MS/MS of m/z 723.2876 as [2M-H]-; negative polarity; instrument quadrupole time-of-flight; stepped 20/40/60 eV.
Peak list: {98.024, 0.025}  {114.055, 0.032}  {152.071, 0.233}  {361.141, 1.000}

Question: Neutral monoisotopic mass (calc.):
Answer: 362.1478
Question: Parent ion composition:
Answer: C36H43N4O12-
Question: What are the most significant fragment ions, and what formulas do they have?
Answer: 361.141 C18H21N2O6-, 152.071 C8H10NO2-, 114.055 C5H8NO2-
Question: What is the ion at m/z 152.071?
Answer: C8H10NO2-
Question: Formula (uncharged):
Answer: C18H22N2O6
Question: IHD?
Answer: 9
Question: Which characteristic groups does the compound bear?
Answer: carboxylic acid; amide; lactam; methoxy; benzene ring; pyrrolidine
Question: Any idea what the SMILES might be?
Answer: COc1cc(OC)cc(N2CC(C(=O)N3CCC(C(=O)O)C3)CC2=O)c1
